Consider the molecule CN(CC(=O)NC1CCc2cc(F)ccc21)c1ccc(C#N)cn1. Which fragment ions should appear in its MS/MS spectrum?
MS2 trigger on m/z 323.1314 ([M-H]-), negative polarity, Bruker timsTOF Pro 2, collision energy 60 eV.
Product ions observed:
157.0281	29	C8H3N3O-
144.0562	2	C8H6N3-
133.0465	11	C9H6F-
132.0571	22	C7H6N3-
130.0405	5	C7H4N3-
118.0428	3
117.0459	8	C7H5N2-
116.0256	18	C6H2N3-
105.0456	6	C6H5N2-
103.0304	100	C6H3N2-
95.0312	6	C6H4F-
76.0183	3	C5H2N-
